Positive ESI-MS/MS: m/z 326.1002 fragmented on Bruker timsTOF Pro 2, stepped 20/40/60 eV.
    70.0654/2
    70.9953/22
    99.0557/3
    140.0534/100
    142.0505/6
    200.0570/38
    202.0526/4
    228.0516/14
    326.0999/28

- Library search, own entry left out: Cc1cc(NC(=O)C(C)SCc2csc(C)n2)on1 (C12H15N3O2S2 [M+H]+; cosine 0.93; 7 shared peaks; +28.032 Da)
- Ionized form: [M+H]+
- Neutral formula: C14H19N3O2S2
- PRECURSOR_FORMULA: C14H20N3O2S2+
- Detected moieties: amide, thioether, thiazole
- Please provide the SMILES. Cc1cc(NC(=O)C(C)SCc2csc(C(C)C)n2)on1
- Structure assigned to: N-(3-methyl-1,2-oxazol-5-yl)-2-({[2-(propan-2-yl)-1,3-thiazol-4-yl]methyl}sulfanyl)propanamide
